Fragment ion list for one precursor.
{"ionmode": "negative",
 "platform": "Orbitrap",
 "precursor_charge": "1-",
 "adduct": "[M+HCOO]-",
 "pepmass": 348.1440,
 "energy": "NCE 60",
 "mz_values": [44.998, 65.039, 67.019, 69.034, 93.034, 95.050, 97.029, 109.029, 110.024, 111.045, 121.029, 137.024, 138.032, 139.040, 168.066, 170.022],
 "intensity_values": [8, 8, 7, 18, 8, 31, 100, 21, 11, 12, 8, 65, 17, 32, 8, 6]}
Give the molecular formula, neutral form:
C17H21NO4
Structure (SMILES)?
CC(Cc1ccc(O)cc1)NCC(O)c1cc(O)cc(O)c1
Record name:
fenoterol
